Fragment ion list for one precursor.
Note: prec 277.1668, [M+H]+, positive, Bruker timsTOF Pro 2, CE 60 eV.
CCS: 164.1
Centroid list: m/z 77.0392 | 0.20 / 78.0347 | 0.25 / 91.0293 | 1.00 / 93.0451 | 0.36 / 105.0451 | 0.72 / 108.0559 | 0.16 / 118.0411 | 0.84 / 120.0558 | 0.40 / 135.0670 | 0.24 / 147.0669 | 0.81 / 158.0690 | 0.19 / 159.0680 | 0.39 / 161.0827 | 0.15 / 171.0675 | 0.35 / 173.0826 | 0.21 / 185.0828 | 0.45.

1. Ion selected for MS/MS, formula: C14H21N4O2+
2. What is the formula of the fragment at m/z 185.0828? C10H9N4+
3. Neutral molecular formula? C14H20N4O2
4. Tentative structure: COCC1CN(c2nc(C)cc(C#N)n2)CC(C)(C)O1
